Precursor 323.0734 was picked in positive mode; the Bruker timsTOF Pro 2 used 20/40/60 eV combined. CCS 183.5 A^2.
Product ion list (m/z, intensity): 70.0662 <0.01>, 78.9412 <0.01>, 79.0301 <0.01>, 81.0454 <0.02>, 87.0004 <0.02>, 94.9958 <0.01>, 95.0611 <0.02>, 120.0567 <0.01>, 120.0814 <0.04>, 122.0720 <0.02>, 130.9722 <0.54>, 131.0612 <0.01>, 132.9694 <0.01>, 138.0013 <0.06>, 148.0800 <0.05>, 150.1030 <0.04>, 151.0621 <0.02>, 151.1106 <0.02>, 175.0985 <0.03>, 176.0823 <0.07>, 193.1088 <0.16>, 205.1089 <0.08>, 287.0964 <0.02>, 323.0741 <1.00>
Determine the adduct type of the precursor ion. [M+H]+. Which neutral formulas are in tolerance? C17H16F2S2 (-0.1 ppm), C14H15ClN4OS (+1.9 ppm), C9H15N4O7P (-5.3 ppm), C9H12F6N4S (-8.0 ppm); 90 CHNOPSFCl formulas within 10 ppm. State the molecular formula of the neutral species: C14H15ClN4OS. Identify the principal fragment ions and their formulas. 205.1089 C10H13N4O+; 193.1088 C9H13N4O+; 176.0823 C9H10N3O+; 138.0013 C6H4NOS+; 130.9722 C5H4ClS+. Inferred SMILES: c1(Cl)ccc(CNC(=O)c2ccc(N3CCCC3)nn2)s1.
